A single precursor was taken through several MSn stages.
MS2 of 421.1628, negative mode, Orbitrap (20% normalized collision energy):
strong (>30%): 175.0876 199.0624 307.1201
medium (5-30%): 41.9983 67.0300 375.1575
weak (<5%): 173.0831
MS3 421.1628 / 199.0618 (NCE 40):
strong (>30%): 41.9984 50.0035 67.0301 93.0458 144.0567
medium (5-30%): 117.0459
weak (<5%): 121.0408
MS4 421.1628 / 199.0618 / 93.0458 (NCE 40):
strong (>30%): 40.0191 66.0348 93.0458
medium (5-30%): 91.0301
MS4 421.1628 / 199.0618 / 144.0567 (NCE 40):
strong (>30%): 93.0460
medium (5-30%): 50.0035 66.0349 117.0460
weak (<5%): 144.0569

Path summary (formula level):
C21H21N6O4-, minus C11H14N2O3 gives C10H7N4O-, minus C2HNO gives C8H6N3-
What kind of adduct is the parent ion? [M+HCOO]-. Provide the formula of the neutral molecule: C20H20N6O2. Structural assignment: O=C(NCc1cccnc1-n1ccnc1)Nc1cccc(C(=O)NC2CC2)c1.
